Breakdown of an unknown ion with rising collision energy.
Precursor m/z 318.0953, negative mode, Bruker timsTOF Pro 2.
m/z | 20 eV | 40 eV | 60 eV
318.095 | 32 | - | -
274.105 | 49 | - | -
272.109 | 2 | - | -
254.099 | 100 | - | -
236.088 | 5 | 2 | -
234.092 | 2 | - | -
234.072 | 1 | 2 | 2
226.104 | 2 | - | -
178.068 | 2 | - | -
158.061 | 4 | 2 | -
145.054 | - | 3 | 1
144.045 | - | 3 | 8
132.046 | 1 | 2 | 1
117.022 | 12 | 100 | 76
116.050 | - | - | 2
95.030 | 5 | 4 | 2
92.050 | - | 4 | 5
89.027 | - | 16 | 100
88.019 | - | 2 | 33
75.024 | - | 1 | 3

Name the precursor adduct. [M-H]-
Note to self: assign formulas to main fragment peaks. 274.105 C16H14F2NO-, 254.099 C16H13FNO-, 117.022 C7H3NO-
Molecular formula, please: C17H15F2NO3
Structure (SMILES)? O=C(O)c1ccc(C(=O)NCCCc2cccc(F)c2)c(F)c1
